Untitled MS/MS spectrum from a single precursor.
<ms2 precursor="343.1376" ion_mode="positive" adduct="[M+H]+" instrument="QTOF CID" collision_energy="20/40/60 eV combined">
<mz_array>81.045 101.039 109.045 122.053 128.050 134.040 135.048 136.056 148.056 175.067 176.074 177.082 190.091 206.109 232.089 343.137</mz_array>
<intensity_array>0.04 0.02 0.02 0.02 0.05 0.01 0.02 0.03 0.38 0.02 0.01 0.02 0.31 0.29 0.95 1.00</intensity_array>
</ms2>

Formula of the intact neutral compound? C18H16F2N4O
Output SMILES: Cc1nccn1-c1ccc(CNC(=O)Nc2ccccc2F)cc1F
